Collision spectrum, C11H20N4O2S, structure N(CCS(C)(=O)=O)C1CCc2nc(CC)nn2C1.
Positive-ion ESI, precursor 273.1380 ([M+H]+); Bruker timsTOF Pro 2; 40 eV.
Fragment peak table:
273.139|5
162.059|31
150.104|100
148.088|9
138.103|8
135.080|4
124.088|66
112.088|14
111.080|14
95.061|7
83.073|15
83.061|6
82.066|16
80.050|5
78.034|5
68.050|18
